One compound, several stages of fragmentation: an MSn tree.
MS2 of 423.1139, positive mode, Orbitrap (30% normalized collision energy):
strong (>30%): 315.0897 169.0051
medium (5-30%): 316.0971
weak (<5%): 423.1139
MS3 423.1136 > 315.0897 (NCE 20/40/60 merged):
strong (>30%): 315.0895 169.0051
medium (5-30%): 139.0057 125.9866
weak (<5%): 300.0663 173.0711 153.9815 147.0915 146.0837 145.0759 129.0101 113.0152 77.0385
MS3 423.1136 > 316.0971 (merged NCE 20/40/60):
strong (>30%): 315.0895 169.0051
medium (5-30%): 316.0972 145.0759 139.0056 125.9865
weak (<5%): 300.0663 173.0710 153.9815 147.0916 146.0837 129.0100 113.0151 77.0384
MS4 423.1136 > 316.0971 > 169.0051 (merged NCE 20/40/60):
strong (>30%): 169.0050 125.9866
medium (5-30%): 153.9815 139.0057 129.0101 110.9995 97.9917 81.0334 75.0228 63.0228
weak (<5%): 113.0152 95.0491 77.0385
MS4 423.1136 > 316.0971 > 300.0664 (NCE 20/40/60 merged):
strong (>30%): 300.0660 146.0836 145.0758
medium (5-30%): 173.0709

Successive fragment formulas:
C20H24ClN2O4S+ -(C3H8O2S)-> C17H16ClN2O2+
Adduct	[M+H]+
Formula	C20H23ClN2O4S
Smiles	c1cc(OC)c(C(=O)Nc2ccc3c(c2)CCCN3S(=O)(=O)CCC)cc1Cl
